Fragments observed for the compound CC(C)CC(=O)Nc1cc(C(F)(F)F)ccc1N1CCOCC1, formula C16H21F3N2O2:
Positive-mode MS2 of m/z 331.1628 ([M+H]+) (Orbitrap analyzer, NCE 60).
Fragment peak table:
<mz>41.039 57.070 85.065 98.096 203.080 247.106</mz>
<RelativeIntensity>7 100 6 5 3 3</RelativeIntensity>
<ann>"C3H5+" "C4H9+" "C5H9O+" "" "C9H10F3N2+" "C11H14F3N2O+"</ann>
